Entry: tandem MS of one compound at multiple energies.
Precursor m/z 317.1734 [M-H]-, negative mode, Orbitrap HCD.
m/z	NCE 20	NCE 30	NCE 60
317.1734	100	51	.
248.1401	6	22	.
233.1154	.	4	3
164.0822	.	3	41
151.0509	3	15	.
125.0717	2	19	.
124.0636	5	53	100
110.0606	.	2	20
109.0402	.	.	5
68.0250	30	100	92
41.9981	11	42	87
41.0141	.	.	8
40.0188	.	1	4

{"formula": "C15H22N6O2", "smiles": "CC(C)c1cc(NC(=O)N2CCC(Cn3ccnn3)CC2)no1"}
